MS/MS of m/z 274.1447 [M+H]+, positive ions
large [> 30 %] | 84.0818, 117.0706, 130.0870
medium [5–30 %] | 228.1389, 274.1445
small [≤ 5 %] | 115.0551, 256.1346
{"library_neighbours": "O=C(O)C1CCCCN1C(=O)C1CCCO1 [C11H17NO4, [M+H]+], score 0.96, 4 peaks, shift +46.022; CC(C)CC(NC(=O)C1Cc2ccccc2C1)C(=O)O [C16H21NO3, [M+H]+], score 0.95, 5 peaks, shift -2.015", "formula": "C16H19NO3", "smiles": "O=C(NC1(C(=O)O)CCCC1)C1CCc2ccccc21", "instrument": "Bruker timsTOF Pro 2", "collision_energy": "20 eV"}
